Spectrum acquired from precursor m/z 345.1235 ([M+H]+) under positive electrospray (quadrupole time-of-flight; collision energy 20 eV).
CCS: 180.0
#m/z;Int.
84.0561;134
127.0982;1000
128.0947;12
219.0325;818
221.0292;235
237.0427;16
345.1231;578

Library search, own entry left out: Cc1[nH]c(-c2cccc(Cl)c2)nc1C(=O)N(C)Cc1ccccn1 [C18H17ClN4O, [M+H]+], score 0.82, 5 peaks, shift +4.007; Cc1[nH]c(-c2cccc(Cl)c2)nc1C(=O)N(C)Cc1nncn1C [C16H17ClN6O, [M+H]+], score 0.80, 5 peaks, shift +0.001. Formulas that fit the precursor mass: C16H17ClN6O (+2.9 ppm), C10H19ClF2N6O3 (-3.8 ppm), C21H19ClF2 (+5.5 ppm), C10H16N8O6 (-8.9 ppm), C10H22Cl2N6O3 (+9.2 ppm); 82 CHNOPSFCl formulas within 10 ppm. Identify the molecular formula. C16H17ClN6O. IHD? 11. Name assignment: 2-(3-chlorophenyl)-N,5-dimethyl-N-[(1-methyl-1H-1,2,4-triazol-5-yl)methyl]-1H-imidazole-4-carboxamide. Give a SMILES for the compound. Cc1[nH]c(-c2cccc(Cl)c2)nc1C(=O)N(C)Cc1ncnn1C.
